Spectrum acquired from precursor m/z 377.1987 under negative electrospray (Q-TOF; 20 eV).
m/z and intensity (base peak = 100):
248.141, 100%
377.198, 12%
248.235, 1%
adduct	[M-H]-
formula	C22H26N4O2
smiles	CCNC(=O)c1cccc(NC(=O)CN(CC)Cc2ccc3[nH]ccc3c2)c1
